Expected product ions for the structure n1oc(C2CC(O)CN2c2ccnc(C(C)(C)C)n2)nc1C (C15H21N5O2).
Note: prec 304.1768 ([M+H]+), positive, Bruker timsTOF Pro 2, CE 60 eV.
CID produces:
95.0603 (67), 108.0683 (31), 121.0764 (53), 135.0874 (49), 136.0952 (68), 150.1119 (28), 160.0872 (29), 161.0936 (36), 162.1026 (41), 176.1186 (100), 186.1029 (31), 204.1138 (35)
Ion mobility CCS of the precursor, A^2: 171.4
